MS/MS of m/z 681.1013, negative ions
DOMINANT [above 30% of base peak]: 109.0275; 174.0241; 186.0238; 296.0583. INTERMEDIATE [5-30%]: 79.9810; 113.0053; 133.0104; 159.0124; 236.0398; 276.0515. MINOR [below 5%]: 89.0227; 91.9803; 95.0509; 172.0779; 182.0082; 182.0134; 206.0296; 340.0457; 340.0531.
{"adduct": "[2M-H]-", "neutral_mass": "341.0545", "formula": "C12H14F3NO5S", "fragments": "159.0124 C6H7O3S-, 133.0104 C5H3F2O2-, 109.0275 C4H4F3-, 79.9810 H2NO2S-", "rdbe": "5", "smiles": "c1(C)cc(S(=O)(=O)N2CC(C(=O)O)C(C(F)(F)F)C2)c(C)o1", "instrument": "Bruker timsTOF Pro 2", "collision_energy": "60 eV", "ccs": "227.2"}
